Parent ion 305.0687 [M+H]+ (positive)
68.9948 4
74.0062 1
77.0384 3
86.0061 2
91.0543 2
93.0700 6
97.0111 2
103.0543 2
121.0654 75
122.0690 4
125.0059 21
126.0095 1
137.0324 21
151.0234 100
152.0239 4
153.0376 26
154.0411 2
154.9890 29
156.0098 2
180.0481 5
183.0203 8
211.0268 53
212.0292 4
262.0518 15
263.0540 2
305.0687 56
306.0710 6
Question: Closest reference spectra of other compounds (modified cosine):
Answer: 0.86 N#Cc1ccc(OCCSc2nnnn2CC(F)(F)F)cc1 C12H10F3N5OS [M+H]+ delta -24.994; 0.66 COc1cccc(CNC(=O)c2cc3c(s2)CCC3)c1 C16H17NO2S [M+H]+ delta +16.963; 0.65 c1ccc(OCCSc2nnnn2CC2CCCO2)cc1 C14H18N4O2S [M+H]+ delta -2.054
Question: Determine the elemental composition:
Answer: C11H11F3N4OS
Question: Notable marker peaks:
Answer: 77.0384 = phenyl
Question: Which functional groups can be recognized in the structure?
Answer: thioether; benzene ring; trifluoromethyl
Question: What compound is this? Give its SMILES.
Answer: FC(F)(F)Cn1nnnc1SCCOc1ccccc1
Question: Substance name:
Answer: 5-[(2-phenoxyethyl)sulfanyl]-1-(2,2,2-trifluoroethyl)-1H-1,2,3,4-tetrazole
Question: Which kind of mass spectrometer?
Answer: Bruker timsTOF Pro 2
Question: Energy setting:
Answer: 20 eV
Question: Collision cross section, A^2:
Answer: 160.2
